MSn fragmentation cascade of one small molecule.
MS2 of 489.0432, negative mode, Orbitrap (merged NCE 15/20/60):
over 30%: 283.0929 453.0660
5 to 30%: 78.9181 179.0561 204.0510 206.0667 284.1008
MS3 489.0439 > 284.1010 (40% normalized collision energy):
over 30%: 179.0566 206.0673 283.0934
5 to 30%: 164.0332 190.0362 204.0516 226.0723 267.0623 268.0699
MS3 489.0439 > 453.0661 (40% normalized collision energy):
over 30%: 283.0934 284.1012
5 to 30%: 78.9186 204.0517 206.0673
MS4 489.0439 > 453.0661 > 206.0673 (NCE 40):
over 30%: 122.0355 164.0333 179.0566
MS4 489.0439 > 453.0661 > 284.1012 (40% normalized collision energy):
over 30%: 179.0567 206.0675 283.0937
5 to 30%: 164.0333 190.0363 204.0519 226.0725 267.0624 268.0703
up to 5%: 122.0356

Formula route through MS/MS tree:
C20H19BrClN6O2- -(C7H7BrCl)-> C13H12N6O2-
C20H19BrClN6O2- -(ClH)-> C20H18BrN6O2- -(C12H10BrN)-> C8H8N5O2-
C20H19BrClN6O2- -(ClH)-> C20H18BrN6O2- -(C7H6Br)-> C13H12N6O2-
ADDUCT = [M+Cl]-
FORMULA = C20H19BrN6O2
SMILES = Cn1c(=O)c2c(nc(NCc3cccnc3)n2Cc2cccc(Br)c2)n(C)c1=O
